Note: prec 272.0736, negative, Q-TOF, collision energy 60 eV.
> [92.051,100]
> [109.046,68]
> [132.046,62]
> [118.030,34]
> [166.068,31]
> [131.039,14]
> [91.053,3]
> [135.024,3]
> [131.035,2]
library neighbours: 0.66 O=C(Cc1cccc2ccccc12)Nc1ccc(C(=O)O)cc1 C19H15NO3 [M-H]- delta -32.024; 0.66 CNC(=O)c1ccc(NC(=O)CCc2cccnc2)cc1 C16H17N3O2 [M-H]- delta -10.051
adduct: [M-H]-
neutral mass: 273.0801
formula: C15H12FNO3
fragments: 132.046 C8H6NO-; 118.030 C7H4NO-; 109.046 C7H6F-; 92.051 C6H6N-
smiles: O=C(Cc1ccccc1F)Nc1ccc(C(=O)O)cc1
